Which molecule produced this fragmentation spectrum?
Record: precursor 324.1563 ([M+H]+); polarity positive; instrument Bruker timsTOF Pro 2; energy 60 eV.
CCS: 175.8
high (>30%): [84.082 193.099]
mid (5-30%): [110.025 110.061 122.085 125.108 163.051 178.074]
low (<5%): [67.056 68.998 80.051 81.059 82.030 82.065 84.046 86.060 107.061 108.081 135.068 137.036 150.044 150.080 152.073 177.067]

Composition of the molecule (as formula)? C15H21N3O5. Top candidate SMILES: C1C(C(=O)O)OCCN1C(=O)c1c(C)nc(C(C)(C)C)[nH]c1=O.
